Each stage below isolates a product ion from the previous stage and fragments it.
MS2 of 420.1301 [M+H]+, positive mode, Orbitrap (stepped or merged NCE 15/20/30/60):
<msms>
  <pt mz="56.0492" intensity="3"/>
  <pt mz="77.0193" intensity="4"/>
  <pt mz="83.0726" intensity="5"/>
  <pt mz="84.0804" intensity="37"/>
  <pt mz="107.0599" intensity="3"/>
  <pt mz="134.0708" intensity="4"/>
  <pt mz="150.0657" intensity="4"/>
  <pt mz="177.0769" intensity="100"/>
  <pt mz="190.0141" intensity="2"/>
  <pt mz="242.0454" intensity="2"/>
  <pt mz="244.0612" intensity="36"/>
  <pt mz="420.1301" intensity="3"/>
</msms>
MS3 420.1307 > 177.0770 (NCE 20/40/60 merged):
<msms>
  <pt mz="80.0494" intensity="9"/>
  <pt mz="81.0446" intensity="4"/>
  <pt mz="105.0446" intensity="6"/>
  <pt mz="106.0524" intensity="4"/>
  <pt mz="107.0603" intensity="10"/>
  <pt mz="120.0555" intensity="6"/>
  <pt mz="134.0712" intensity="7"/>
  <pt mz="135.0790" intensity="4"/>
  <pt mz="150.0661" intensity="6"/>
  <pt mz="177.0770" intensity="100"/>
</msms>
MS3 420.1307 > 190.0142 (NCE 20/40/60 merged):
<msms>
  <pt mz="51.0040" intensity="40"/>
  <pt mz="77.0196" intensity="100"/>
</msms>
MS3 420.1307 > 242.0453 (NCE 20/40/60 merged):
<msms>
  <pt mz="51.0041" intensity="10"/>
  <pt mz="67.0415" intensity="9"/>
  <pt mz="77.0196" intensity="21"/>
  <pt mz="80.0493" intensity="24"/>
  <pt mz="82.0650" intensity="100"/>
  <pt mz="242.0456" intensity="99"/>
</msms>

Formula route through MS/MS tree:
C16H21F3N5O3S+ -(C8H12F3NO2S)-> C8H9N4O+
C16H21F3N5O3S+ -(C12H14N4O)-> C4H7F3NO2S+
C16H21F3N5O3S+ -(C8H10N4O)-> C8H11F3NO2S+
- Which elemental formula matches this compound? C16H20F3N5O3S
- Structure, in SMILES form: O=S(=O)(CCC(F)(F)F)N1CCC(Oc2ncc(-c3cnn(C)c3)cn2)CC1
